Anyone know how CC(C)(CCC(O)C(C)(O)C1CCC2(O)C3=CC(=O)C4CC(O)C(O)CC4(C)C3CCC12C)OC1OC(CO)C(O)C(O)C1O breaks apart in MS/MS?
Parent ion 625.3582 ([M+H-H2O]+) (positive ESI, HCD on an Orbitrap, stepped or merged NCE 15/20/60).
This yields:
81.070 / 25; 99.080 / 11; 301.180 / 65; 303.196 / 17; 409.274 / 23; 427.285 / 100; 445.295 / 48; 463.305 / 24
